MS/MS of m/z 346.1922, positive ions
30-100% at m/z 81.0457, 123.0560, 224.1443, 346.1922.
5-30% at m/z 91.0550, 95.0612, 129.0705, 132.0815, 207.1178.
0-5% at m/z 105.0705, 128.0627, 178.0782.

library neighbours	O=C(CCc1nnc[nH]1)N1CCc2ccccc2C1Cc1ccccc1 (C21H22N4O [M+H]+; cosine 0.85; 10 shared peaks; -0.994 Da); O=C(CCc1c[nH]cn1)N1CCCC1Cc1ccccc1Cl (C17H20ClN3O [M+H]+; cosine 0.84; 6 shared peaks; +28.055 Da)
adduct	[M+H]+
candidate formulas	C16H28ClF4N (+0.8 ppm), C22H23N3O (+2.3 ppm), C14H27F4N3S (-3.6 ppm), C9H25F2N9OS (-6.3 ppm), C14H30ClF2N3S (+9.3 ppm); 37 CHNOPSFCl formulas within 10 ppm
formula	C22H23N3O
fragments	224.1443 C16H18N+, 123.0560 C6H7N2O+, 95.0612 C5H7N2+, 91.0550 C7H7+, 81.0457 C4H5N2+
smiles	O=C(CCc1c[nH]cn1)N1CCc2ccccc2C1Cc1ccccc1
instrument	Bruker timsTOF Pro 2
collision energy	stepped 20/40/60 eV
ccs	184.6
